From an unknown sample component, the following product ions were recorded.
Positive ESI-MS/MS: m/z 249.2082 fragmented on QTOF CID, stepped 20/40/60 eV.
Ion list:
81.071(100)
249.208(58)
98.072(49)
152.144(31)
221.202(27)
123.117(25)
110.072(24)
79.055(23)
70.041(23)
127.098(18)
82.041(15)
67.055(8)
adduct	[M+H]+
formula	C14H24N4
smiles	CCn1nncc1CNC1CC2(CCCCC2)C1
